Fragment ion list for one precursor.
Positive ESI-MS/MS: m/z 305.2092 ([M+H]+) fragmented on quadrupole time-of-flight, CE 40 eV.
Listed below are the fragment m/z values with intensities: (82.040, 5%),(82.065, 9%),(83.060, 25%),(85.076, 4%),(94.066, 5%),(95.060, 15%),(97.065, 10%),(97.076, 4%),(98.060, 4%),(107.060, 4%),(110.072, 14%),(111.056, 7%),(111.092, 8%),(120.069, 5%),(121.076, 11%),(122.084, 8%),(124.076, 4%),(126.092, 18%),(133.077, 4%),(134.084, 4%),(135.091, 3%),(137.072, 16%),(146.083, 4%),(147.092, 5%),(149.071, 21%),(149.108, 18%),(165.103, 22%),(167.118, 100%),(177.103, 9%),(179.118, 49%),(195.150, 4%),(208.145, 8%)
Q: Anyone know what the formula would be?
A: C15H24N6O
Q: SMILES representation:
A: CCn1nncc1CNCC1CCCOC1c1nccn1C
Q: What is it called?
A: [(1-ethyl-1H-1,2,3-triazol-5-yl)methyl]({[(2R,3S)-2-(1-methyl-1H-imidazol-2-yl)oxan-3-yl]methyl})amine
